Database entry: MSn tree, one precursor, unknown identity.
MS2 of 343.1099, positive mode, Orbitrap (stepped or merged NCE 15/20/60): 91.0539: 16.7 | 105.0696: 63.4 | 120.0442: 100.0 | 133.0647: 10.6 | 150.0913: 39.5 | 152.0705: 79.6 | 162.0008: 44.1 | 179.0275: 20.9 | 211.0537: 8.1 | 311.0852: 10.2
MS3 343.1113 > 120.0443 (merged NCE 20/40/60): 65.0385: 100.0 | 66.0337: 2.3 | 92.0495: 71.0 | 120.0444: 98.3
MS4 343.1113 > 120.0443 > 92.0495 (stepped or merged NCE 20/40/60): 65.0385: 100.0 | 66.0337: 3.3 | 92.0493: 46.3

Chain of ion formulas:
C18H19N2O3S+ -(C11H13NO2S)-> C7H6NO+ -(CO)-> C6H6N+
Selected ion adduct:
[M+H]+
Composition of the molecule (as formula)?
C18H18N2O3S
Resolved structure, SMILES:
COC(=O)c1ccccc1NC(=S)NC(=O)CCc1ccccc1
